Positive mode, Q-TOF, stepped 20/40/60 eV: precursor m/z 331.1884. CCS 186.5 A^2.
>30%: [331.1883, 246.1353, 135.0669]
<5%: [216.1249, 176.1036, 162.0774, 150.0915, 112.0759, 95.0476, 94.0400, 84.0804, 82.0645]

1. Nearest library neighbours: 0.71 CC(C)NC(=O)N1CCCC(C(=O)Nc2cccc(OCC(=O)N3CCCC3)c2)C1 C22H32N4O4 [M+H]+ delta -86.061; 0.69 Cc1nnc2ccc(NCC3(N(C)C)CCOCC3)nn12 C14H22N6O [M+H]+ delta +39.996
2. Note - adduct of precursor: [M+H]+
3. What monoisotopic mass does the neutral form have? 330.1804
4. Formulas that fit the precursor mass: C16H22N6O2 (+2.1 ppm), C11H22F4N6O (+6.1 ppm), C9H27FN8S2 (+8.2 ppm), C13H23F5N4 (-9.6 ppm); 37 CHNOPSFCl formulas within 10 ppm
5. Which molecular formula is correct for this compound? C16H22N6O2
6. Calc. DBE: 9
7. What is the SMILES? Cc1nc2ccc(N3CCC(C(O)C(=O)NC4CC4)CC3)nn2n1
